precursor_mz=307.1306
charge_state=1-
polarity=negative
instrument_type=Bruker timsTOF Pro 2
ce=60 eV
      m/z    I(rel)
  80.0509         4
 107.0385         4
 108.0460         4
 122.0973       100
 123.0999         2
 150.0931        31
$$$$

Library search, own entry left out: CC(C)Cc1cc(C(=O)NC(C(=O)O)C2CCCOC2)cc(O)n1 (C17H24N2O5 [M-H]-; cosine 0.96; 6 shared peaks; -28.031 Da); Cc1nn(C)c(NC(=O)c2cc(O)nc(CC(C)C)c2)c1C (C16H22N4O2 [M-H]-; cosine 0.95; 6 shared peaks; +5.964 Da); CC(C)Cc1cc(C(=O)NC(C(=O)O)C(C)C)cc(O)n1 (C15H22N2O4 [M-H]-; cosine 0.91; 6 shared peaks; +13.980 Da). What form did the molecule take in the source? [M-H]-. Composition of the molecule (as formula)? C15H20N2O5. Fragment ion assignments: 150.0931 C9H12NO-; 122.0973 C8H12N-; 80.0509 C5H6N-. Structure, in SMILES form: CC(C)Cc1cc(C(=O)N2CCOCC2C(=O)O)cc(O)n1.
